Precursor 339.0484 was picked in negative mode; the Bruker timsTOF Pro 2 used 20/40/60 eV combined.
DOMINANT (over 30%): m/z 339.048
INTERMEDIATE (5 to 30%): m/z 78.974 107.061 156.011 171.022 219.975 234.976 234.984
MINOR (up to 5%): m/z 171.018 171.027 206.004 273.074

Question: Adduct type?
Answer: [M-H]-
Question: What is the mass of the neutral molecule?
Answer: 340.0551
Question: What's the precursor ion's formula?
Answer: C14H15N2O4S2-
Question: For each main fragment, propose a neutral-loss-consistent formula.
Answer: 234.984 C6H7N2O4S2-; 219.975 C6H6NO4S2-; 156.011 C6H6NO2S-
Question: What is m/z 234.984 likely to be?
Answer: C6H7N2O4S2-
Question: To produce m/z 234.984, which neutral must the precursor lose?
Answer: C8H8
Question: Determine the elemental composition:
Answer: C14H16N2O4S2
Question: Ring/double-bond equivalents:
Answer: 8
Question: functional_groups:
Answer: sulfonamide; benzene ring
Question: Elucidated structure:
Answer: Cc1ccc(CNS(=O)(=O)c2cccc(S(N)(=O)=O)c2)cc1
